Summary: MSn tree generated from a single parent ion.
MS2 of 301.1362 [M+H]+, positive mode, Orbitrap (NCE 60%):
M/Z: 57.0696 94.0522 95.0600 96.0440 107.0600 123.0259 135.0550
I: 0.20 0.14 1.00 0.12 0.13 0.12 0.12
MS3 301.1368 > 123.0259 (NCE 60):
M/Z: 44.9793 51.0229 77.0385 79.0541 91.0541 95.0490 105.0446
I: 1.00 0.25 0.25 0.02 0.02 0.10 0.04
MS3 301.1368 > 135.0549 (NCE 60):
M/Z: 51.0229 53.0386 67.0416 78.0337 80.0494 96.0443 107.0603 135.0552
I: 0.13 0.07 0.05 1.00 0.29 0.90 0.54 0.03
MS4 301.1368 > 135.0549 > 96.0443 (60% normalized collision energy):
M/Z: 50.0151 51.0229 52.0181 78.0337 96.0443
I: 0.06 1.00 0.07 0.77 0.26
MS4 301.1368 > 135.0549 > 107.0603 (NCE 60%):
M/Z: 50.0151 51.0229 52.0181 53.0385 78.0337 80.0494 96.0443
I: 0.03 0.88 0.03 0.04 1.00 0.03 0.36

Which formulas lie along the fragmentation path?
C17H21N2OS+ -(C10H14N2O)-> C7H7S+
C17H21N2OS+ -(C10H14S)-> C7H7N2O+ -(C2HN)-> C5H6NO+
C17H21N2OS+ -(C10H14S)-> C7H7N2O+ -(CO)-> C6H7N2+
1. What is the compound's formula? C17H20N2OS
2. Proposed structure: c1cccnc1NC(=O)CSc1ccc(C(C)(C)C)cc1
